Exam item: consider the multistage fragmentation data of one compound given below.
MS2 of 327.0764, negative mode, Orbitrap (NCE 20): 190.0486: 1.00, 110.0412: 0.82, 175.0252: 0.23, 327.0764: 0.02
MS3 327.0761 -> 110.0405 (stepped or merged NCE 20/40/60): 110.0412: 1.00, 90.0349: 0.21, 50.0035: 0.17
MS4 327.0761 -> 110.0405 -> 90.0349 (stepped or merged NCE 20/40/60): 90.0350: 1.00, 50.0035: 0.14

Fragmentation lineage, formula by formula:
C15H11F4N2O2- -(C9H6F3NO2)-> C6H5FN- -(FH)-> C6H4N-
{"adduct": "[M-H]-", "formula": "C15H12F4N2O2", "smiles": "COc1ccc(C(F)(F)F)cc1NC(=O)Nc1ccccc1F"}
